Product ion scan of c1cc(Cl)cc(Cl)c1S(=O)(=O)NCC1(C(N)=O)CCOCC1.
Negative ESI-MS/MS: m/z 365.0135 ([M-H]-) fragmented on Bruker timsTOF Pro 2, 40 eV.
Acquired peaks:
223.935, 100%; 128.072, 85%; 126.056, 29%; 286.032, 20%; 159.973, 18%; 174.962, 14%; 365.013, 14%; 144.962, 13%; 98.061, 13%; 208.924, 11%; 252.961, 7%; 110.061, 6%
Collision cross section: 176.7
